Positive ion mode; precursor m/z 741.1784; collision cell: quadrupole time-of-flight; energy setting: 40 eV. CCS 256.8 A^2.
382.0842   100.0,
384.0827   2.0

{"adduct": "[2M+Na]+", "formula": "C17H17N3O4S"}
